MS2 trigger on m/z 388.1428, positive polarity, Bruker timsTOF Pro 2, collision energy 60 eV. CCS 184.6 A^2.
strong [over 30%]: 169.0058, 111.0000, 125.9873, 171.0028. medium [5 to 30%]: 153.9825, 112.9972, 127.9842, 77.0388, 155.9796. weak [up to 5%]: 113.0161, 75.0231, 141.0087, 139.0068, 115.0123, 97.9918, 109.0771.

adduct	[M+H]+
formula	C20H22ClN3O3
smiles	COc1ccc(Cl)cc1C(=O)N1CCC(C(=O)NCc2cccnc2)CC1
